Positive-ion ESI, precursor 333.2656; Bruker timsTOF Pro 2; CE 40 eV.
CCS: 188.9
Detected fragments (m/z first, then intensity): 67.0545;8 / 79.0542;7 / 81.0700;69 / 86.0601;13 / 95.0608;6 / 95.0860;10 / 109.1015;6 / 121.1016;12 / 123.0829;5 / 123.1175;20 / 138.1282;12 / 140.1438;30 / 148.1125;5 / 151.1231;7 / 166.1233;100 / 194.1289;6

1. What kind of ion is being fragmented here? [M+H]+
2. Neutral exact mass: 332.2576
3. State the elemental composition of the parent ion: C19H33N4O+
4. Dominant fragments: 166.1233 C10H16NO+; 140.1438 C9H18N+; 138.1282 C9H16N+; 123.1175 C9H15+; 121.1016 C9H13+; 95.0860 C7H11+; 86.0601 C4H8NO+; 81.0700 C6H9+
5. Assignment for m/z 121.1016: C9H13+
6. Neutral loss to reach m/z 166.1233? C9H17N3
7. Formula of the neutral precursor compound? C19H32N4O
8. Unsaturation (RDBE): 6
9. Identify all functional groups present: urea, pyrrolidine, pyrazole
10. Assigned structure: CC(C)C(CNC(=O)N1CCC2(CCCCC2)C1)c1ccnn1C
